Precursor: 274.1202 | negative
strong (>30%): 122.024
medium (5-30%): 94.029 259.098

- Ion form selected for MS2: [M-H]-
- Which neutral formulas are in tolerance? C14H17N3O3 (+1.8 ppm), C11H18FN3O4 (-2.4 ppm), C8H18N7O2P (+5.5 ppm), C14H20ClF2N (+8.2 ppm); 16 CHNOPSFCl formulas within 10 ppm
- Provide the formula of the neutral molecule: C14H17N3O3
- Peak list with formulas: 259.098 C13H13N3O3-; 122.024 C6H4NO2-; 94.029 C5H4NO-
- Groups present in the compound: amide, phenol, methoxy, benzene ring, pyrazole
- Substance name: N-(3-hydroxy-4-methoxyphenyl)-3-(1-methyl-1H-pyrazol-4-yl)propanamide
- Molecular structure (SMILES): c1c(CCC(=O)Nc2ccc(OC)c(O)c2)cnn1C
- Instrument: Bruker timsTOF Pro 2
- Energy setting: 40 eV
- CCS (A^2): 186.2
